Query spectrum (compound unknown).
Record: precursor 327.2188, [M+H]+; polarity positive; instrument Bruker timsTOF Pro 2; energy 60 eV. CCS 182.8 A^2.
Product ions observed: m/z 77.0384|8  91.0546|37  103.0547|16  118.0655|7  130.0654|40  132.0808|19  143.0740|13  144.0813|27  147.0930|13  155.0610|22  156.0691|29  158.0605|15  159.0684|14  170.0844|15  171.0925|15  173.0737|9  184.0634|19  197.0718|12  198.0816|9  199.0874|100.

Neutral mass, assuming [M+H]+: 327.2188 - 1.0073 = 326.2115 Da.
The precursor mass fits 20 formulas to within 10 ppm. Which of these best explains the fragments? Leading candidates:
C19H26N4O +2.6 ppm, 96%
C9H24F2N10O +3.9 ppm, 49%
C11H30N6O3S +4.6 ppm, 36%
C12H23FN10 +7.4 ppm, 80%
On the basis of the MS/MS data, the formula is C19H26N4O (+2.6 ppm; 9 rings and double bonds).
Interpretation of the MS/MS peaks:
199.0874 C12H11N2O+, loss of C7H16N2
184.0634 C11H8N2O+, loss of C8H19N2
171.0925 C11H11N2+, loss of C8H16N2O
170.0844 C11H10N2+, loss of C8H17N2O
156.0691 C10H8N2+, loss of C9H19N2O
155.0610 C10H7N2+, loss of C9H20N2O
91.0546 C7H7+, loss of C12H20N4O
Annotated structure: 1-ethyl-4-[5-methyl-1-(2-methylphenyl)-1H-pyrazole-4-carbonyl]-1,4-diazepane (C19H26N4O), CCN1CCCN(C(=O)c2cnn(-c3ccccc3C)c2C)CC1
